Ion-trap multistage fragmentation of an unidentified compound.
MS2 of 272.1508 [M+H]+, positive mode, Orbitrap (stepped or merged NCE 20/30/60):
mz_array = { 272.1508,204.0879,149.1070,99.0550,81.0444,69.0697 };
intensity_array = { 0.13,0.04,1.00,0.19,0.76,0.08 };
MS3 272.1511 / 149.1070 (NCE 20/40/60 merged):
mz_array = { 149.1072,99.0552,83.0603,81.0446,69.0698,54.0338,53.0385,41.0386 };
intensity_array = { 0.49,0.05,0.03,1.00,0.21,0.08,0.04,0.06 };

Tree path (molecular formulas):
C14H18N5O+, minus C5H5N3O gives C9H13N2+
formula	C14H17N5O
smiles	O=C(NCc1ccn(C2CCCC2)n1)c1cncnc1
